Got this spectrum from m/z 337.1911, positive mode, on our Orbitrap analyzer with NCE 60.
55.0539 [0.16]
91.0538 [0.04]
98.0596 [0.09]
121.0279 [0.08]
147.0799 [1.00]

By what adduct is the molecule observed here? [M+H]+. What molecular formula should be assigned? C21H24N2O2. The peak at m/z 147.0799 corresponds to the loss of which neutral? C11H14N2O. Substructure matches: amide; benzene ring; pyrrolidine. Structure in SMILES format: CC(C)c1ccc(C(=O)Nc2ccc(C(=O)N3CCCC3)cc2)cc1. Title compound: 4-isopropyl-N-[4-(1-pyrrolidinylcarbonyl)phenyl]benzamide.
